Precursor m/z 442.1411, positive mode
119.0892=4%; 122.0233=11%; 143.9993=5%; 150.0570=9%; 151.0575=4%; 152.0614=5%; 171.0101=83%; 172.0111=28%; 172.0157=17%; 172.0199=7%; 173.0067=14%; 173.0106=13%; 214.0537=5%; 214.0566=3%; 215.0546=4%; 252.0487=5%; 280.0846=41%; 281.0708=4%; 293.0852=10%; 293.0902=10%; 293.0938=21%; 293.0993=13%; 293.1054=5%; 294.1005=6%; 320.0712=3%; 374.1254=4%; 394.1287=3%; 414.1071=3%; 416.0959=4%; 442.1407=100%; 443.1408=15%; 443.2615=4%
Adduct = [M+Na]+
Candidate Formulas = C20H25N3O5S (+0.9 ppm), C18H27FNO7P (+2.3 ppm), C15H32Cl2N3O4P (+2.7 ppm), C18H22FN7O2S (-5.0 ppm), C17H26F5NO3S (-8.3 ppm); 150 CHNOPSFCl formulas within 10 ppm
Formula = C20H25N3O5S
Fragments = 293.0902 C15H14N2NaO3+, 214.0537 C9H12NO3S+, 171.0101 C7H7O3S+, 150.0570 C5H12NO2S+, 122.0233 C6H4NO2+
Smiles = C1CCCCN1S(=O)(=O)c1cc(NC(=O)c2cccnc2OCC)ccc1OC
Name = 2-ethoxy-N-[4-methoxy-3-(piperidine-1-sulfonyl)phenyl]pyridine-3-carboxamide
Instrument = Bruker timsTOF Pro 2
Collision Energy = 40 eV
Ccs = 209.3
